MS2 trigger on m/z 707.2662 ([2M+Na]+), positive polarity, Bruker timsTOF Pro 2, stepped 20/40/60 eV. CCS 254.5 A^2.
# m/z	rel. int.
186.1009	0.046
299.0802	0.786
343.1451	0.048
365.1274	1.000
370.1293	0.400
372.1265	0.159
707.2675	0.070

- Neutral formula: C19H19FN2O3
- Which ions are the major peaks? 365.1274 C19H19FN2NaO3+; 299.0802 C14H13FN2NaO3+
- Any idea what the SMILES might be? CN(Cc1cccc(F)c1)C(=O)CN1C(=O)C2C3C=CC(C3)C2C1=O
- Substance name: 2-{3,5-dioxo-4-azatricyclo[5.2.1.0,2,6]dec-8-en-4-yl}-N-[(3-fluorophenyl)methyl]-N-methylacetamide
